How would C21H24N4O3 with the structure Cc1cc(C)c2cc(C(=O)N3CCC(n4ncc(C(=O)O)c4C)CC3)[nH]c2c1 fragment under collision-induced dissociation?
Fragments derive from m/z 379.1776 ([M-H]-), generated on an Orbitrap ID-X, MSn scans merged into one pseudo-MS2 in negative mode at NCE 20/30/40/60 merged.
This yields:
mz: [40.0191,41.9983,44.9981,65.0145,81.0456,125.0355,143.0740,144.0818,187.0876,253.1346,335.1876,379.1769]
intensity: [36,97,26,46,999,142,106,544,51,854,758,569]
assignment: ["C2H2N-","CNO-","CHO2-","C3HN2-","C4H5N2-","C5H5N2O2-","C10H9N-","C10H10N-","C11H11N2O-","C16H17N2O-","C20H23N4O-","C21H23N4O3-"]
